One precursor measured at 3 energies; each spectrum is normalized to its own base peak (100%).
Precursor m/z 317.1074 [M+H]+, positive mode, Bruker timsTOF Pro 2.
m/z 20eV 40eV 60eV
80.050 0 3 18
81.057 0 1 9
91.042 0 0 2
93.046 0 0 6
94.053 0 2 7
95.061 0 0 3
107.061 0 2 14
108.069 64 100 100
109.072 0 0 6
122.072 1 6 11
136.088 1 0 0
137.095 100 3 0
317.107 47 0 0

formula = C15H16N4O2S
smiles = CN(C)c1ncccc1NS(=O)(=O)c1ccc(CC#N)cc1
